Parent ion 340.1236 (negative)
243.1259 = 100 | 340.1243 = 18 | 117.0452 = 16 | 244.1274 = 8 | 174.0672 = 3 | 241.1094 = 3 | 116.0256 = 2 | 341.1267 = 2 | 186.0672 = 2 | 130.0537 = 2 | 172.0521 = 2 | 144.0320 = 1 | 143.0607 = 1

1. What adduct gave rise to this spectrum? [M-H]-
2. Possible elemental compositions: C17H19N5OS (-0.5 ppm), C9H21ClFN9S (-1.3 ppm), C11H22Cl2FN7 (+3.2 ppm), C14H25F2NO2S2 (+4.1 ppm); 52 CHNOPSFCl formulas within 10 ppm
3. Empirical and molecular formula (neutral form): C17H19N5OS
4. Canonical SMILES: O=C(c1n[nH]c2ccccc12)N1CCCN(Cc2cscn2)CC1
5. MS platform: Bruker timsTOF Pro 2
6. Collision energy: 40 eV
7. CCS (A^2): 179.6
